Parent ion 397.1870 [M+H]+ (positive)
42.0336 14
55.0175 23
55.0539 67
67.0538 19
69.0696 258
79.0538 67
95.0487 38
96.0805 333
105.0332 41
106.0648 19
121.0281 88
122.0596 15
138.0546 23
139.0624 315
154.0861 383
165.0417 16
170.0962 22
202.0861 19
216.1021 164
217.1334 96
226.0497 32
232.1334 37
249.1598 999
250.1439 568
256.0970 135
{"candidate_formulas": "C21H24N4O4 (-0.1 ppm), C17H31F2N2O2PS (-3.7 ppm), C14H21FN10O3 (+3.8 ppm), C20H27F2N2O2P (+4.8 ppm), C14H29FN6O2S2 (+5.0 ppm); 51 CHNOPSFCl formulas within 5 ppm", "formula": "C21H24N4O4", "rdbe": "12", "smiles": "n1(CCCCCC(=O)Nc2cc(OC)ccc2OC)nnc2ccccc2c1=O", "instrument": "Orbitrap ID-X", "collision_energy": "NCE 15/20/60 merged"}
